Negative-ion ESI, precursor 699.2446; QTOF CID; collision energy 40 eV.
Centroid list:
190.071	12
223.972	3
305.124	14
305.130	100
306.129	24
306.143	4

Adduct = [2M-H]-
Formula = C20H18N2O4
Rdbe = 13
Groups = carboxylic acid; amide; lactam; benzene ring
Smiles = c1cccc2c1C(C(=O)O)CC2NC(=O)CN1Cc2ccccc2C1=O
